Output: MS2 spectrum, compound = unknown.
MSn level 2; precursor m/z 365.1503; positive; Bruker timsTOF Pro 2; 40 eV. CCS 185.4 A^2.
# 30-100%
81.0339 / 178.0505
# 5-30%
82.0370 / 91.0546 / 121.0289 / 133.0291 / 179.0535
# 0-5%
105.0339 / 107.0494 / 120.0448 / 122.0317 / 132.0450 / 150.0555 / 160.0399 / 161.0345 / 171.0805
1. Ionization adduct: [M+H]+
2. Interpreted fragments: 178.0505 C9H8NO3+; 133.0291 C8H5O2+; 121.0289 C7H5O2+; 91.0546 C7H7+; 81.0339 C5H5O+
3. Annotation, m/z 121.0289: C7H5O2+
4. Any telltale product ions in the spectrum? 105.0339 = benzoyl; 91.0546 = benzyl/tropylium
5. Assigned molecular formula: C21H20N2O4
6. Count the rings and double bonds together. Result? 13
7. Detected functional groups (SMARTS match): amide, benzene ring, furan
8. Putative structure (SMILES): c1cccc(CN(Cc2ccco2)C(=O)c2cccc(OCC(N)=O)c2)c1
